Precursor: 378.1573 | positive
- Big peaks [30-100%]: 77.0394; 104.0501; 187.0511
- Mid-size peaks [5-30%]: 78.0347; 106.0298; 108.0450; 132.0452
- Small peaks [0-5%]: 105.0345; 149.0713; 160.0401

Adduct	[M+H]+
Candidate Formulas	C20H19N5O3 (+3.3 ppm), C17H29ClNO4P (-6.0 ppm), C15H27F4NOS2 (+8.0 ppm); 92 CHNOPSFCl formulas within 10 ppm
Formula	C20H19N5O3
Smiles	O=C(c1cccnc1)N1CCN(C(=O)c2nn(-c3ccccc3)cc2O)CC1
Instrument	Bruker timsTOF Pro 2
Collision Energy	60 eV
Ccs	187.0
